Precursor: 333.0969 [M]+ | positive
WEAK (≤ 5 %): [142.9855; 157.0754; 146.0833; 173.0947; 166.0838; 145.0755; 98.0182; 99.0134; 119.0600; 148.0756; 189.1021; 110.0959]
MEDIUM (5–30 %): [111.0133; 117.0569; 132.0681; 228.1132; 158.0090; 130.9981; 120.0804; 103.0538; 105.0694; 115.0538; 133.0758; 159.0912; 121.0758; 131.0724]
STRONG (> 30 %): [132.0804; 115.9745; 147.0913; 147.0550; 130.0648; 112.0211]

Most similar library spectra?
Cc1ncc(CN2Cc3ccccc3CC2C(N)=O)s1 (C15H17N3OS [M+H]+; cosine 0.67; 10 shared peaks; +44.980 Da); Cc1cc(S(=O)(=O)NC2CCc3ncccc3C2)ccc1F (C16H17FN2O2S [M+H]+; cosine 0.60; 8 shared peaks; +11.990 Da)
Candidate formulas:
C11H22F2NO4PS (-0.2 ppm), C16H19N3OS2 (+1.5 ppm), C11H14F3N7S (-2.7 ppm); 36 CHNOPSFCl formulas within 5 ppm
Write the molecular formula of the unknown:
C16H19N3OS2
Major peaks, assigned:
147.0913 C9H11N2+; 147.0550 C8H7N2O+; 132.0804 C9H10N+
Detected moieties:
lactam; aniline nitrogen; thioether; benzene ring; thiazole
Give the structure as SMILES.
CSCc1cnc(CNc2ccc3c(c2)CCCC(=O)N3)s1
Which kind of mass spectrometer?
Orbitrap ID-X
Which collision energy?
NCE 60
